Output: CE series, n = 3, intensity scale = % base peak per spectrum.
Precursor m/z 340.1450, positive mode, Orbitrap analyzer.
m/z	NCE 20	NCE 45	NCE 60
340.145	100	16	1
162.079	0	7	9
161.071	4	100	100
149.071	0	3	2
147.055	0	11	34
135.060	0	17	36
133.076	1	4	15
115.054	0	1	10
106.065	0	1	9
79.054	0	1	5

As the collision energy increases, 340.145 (C19H19FN3O2+) gives way to 161.071 (C9H9N2O+) as the dominant ion.
adduct: [M+H]+
fragments: 161.071 C9H9N2O+, 147.055 C8H7N2O+, 135.060 C9H8F+, 133.076 C8H9N2+
formula: C19H18FN3O2
smiles: Cn1nccc1-c1ccc(CNC(=O)C2(c3ccc(F)cc3)CC2)o1
